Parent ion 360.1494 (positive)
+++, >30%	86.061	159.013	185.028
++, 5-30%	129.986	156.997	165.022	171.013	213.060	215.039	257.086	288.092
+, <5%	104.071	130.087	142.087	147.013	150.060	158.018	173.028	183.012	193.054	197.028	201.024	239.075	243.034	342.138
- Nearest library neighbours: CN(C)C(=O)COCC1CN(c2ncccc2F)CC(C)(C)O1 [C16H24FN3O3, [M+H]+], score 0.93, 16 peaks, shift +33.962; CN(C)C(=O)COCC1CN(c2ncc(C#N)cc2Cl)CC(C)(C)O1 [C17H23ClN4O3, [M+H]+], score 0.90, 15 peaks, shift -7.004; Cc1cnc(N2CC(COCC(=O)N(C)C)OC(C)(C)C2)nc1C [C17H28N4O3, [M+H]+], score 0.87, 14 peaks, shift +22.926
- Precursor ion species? [M+H]+
- Neutral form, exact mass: 359.1412
- Formula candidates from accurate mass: C14H22FN5O3S (-1.7 ppm), C16H23ClFN3O3 (+2.6 ppm), C15H20F3N5S (+8.3 ppm); 71 CHNOPSFCl formulas within 10 ppm
- Deduce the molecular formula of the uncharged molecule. C16H23ClFN3O3
- Which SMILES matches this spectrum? CN(C)C(=O)COCC1CN(c2ncc(Cl)cc2F)CC(C)(C)O1
- MS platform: Bruker timsTOF Pro 2
- Energy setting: 40 eV
- Collision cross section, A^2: 177.8
